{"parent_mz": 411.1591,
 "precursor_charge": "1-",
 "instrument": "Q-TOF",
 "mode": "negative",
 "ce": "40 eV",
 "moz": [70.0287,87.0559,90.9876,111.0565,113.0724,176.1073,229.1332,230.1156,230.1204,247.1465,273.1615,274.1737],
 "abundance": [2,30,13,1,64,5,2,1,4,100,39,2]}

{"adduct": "[M+HCOO]-", "neutral_mass": "366.1613", "formula": "C18H26N2O4S", "fragments": "273.1615 C16H21N2O2-; 247.1465 C14H19N2O2-; 113.0724 C5H9N2O-", "smiles": "Cc1ccc(CCC(=O)NC(C)C(=O)N2CCS(=O)(=O)CC2)c(C)c1"}
